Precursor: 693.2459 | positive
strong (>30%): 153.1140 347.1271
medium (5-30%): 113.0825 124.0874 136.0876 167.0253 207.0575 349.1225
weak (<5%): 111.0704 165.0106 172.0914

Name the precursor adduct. [2M+H]+. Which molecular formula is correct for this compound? C17H19ClN4O2. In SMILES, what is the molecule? Cc1nnc(CNC(=O)C2CCOc3ccc(Cl)cc32)n1C1CC1. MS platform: Bruker timsTOF Pro 2. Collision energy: 60 eV. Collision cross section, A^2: 240.7.
